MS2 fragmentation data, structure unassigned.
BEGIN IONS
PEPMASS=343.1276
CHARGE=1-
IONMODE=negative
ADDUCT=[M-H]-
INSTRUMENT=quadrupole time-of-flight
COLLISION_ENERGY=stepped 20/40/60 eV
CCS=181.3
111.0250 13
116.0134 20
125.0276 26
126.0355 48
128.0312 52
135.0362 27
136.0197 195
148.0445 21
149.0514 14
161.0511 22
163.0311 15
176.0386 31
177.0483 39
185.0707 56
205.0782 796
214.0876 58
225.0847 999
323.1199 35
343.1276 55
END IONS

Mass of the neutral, [M-H]- basis: 343.1276 + 1.0073 = 344.1349 Da
Note: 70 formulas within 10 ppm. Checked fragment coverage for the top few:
C19H21FN2OS -2.9 ppm, 98%
C10H20F3N6O2P +3.3 ppm, 97%
C19H18F2N2O2 +3.6 ppm, 100%
C19H21FN2OS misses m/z 214.0876; C19H18F2N2O2 gets it as C13H12NO2-.
Formula C19H18F2N2O2 matches the most product ion signal (+3.6 ppm, 11 rings plus double bonds).
Consistent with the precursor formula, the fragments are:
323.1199 C19H16FN2O2-, loss of hydrogen fluoride (FH)
225.0847 C11H11F2N2O-, loss of C8H6O
214.0876 C13H12NO2-, loss of C6H5F2N
205.0782 C11H10FN2O-, loss of C8H7FO
185.0707 C11H9N2O-, loss of C8H8F2O
176.0386 C9H5FN2O-, loss of C10H12FO
128.0312 C6H4F2N-, loss of C13H13NO2
Fragment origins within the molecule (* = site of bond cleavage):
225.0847 *N1CCCC1C(=O)Nc1ccc(F)cc1F
214.0876 *C(=O)C1CCCN1C(=O)Cc1ccccc1
128.0312 *Nc1ccc(F)cc1F
This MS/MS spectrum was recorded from O=C(Nc1ccc(F)cc1F)C1CCCN1C(=O)Cc1ccccc1, which has the formula C19H18F2N2O2.
